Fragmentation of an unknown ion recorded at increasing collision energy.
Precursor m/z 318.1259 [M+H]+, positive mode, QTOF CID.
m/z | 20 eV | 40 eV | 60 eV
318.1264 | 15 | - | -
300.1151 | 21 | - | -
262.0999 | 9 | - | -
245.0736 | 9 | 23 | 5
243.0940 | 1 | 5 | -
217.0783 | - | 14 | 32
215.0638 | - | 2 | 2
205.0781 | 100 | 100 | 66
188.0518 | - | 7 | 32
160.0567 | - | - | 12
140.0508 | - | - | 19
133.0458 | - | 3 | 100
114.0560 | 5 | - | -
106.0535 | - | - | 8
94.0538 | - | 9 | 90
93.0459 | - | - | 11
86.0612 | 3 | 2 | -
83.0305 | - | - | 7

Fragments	300.1151 C16H15FN3O2+; 245.0736 C13H10FN2O2+; 217.0783 C12H10FN2O+; 205.0781 C11H10FN2O+; 188.0518 C11H7FNO+; 160.0567 C10H7FN+
Formula	C16H16FN3O3
Smiles	CCC(=O)NCC(=O)Nc1ccc(Oc2ccc(F)cc2)cn1
Name	N-({[5-(4-fluorophenoxy)pyridin-2-yl]carbamoyl}methyl)propanamide
